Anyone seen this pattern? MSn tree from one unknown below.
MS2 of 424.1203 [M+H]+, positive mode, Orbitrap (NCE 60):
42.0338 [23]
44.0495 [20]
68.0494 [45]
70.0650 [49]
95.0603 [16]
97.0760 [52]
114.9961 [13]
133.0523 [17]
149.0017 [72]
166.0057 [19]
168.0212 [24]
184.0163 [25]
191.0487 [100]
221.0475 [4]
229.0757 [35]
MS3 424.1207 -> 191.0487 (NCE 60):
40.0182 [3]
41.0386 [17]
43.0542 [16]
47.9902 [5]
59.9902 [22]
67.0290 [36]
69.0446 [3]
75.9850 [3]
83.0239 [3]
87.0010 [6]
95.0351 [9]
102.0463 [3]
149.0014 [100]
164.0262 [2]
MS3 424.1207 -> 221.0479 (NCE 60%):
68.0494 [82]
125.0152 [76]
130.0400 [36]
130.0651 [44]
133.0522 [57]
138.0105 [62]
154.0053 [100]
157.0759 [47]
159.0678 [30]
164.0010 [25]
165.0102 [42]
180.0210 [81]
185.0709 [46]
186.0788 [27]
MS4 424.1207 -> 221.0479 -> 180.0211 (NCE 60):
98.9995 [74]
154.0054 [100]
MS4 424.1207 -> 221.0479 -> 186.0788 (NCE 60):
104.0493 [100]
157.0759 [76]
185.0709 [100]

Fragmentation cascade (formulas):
C18H23ClN5O3S+ -(C7H13N3O2S)-> C11H10ClN2O+ -(C2H3N)-> C9H7ClNO+
C18H23ClN5O3S+ -(C7H13N3O2S)-> C11H10ClN2O+ -(Cl)-> C11H10N2O+
Assigned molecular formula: C18H22ClN5O3S
Annotated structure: CC(C)n1cnc(S(=O)(=O)N(C)C2CN(Cc3noc4ccc(Cl)cc34)C2)c1
